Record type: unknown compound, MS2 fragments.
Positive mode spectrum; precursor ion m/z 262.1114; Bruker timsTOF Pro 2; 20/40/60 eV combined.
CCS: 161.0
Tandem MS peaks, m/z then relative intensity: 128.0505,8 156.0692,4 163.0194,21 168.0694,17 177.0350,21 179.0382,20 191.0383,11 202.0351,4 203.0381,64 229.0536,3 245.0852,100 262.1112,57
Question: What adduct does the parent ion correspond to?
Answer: [M+H]+
Question: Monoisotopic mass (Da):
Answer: 261.1033
Question: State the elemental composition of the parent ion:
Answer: C14H17ClN3+
Question: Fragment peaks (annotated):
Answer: 245.0852 C14H14ClN2+; 203.0381 C11H8ClN2+; 191.0383 C10H8ClN2+; 179.0382 C9H8ClN2+; 163.0194 C9H6ClN+
Question: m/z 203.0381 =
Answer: C11H8ClN2+
Question: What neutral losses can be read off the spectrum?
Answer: H3N (ammonia) to 245.0852
Question: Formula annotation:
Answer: C14H16ClN3
Question: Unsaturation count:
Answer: 8
Question: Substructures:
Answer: primary amine, aniline nitrogen, benzene ring, pyridine, aryl chloride
Question: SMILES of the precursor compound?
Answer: NC(CNc1ccnc2cc(Cl)ccc12)C1CC1
